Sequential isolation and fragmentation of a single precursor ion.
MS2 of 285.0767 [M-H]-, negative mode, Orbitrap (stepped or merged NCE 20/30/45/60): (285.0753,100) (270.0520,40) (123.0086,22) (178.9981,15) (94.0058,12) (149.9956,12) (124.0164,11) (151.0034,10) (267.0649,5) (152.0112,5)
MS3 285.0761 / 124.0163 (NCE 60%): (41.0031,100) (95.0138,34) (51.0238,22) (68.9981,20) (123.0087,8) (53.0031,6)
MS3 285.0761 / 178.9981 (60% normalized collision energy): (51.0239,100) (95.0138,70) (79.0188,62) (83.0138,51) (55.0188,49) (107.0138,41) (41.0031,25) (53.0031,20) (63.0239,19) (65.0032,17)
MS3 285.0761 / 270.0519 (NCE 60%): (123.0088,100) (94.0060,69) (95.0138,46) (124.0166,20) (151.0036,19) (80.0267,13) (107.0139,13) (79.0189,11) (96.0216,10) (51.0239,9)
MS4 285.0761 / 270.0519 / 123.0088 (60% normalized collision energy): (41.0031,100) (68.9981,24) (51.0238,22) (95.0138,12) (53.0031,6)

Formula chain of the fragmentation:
C16H13O5-, minus C10H9O2 gives C6H4O3-
C16H13O5-, minus C8H10 gives C8H3O5-
C16H13O5-, minus CH3 gives C15H10O5-, minus C9H7O2 gives C6H3O3-
FORMULA	C16H14O5
SMILES	COc1cc2c(cc1O)OC(c1ccccc1)C(O)C2=O
NAME	7-Hydroxy-6-methoxydihydroflavonol
MAIN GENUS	Propolis
